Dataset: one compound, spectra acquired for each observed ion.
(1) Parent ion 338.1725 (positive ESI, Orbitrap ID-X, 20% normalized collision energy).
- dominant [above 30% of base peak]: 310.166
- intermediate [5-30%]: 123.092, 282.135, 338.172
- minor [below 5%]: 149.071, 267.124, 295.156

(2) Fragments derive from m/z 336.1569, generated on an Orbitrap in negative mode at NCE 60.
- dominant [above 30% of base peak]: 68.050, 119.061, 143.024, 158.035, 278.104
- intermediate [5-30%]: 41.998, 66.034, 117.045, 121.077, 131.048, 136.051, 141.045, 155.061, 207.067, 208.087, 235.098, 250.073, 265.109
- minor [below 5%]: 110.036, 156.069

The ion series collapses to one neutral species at 337.1652 from 338.1725 as [M+H]+, 337.1642 from 336.1569 as [M-H]-.
- So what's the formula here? C17H19N7O
- What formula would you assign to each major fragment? from the [M+H]+ precursor, 123.092 C7H11N2+
- Elucidated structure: c1c(NC(=O)c2cnc3n2CCCC3)cccc1-c1nnnn1CC
